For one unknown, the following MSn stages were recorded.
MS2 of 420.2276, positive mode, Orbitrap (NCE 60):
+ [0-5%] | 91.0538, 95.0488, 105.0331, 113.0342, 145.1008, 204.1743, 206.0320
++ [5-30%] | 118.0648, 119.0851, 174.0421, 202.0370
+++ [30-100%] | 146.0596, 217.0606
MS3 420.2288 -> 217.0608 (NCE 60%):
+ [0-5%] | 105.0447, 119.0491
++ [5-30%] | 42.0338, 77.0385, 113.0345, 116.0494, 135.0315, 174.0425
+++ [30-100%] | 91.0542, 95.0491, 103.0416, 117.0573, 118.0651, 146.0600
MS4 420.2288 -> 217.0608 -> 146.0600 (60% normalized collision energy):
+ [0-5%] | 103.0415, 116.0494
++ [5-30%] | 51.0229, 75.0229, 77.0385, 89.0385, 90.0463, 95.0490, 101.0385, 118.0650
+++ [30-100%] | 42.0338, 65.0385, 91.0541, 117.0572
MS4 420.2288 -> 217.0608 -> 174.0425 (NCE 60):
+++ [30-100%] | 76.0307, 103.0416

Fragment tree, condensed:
C25H30N3O3+ -(C14H21N)-> C11H9N2O3+ -(C2HNO2)-> C9H8NO+
C25H30N3O3+ -(C14H21N)-> C11H9N2O3+ -(C2H3O)-> C9H6N2O2+
Question: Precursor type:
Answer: [M+H]+
Question: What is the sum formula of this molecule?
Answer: C25H29N3O3
Question: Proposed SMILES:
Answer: Cc1ccc(CC2CCN(C(=O)c3ccc(C4(C)NC(=O)NC4=O)cc3)CC2)cc1C
